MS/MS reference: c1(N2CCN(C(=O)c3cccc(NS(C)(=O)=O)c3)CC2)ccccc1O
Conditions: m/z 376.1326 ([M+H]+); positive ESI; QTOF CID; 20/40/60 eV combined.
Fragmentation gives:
major (30-100%)	119.037 [C7H5NO+] 198.023 [C8H8NO3S+] 376.133 [C18H22N3O4S+]
moderate (5-30%)	91.042 [C6H5N+] 92.049 [C6H6N+] 108.045 [C6H6NO+] 170.028 [C7H8NO2S+] 200.020 333.091 [C16H17N2O4S+]
minor (0-5%)	187.087 [C11H11N2O+] 241.065 267.080 [C12H15N2O3S+]
CCS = 189.0
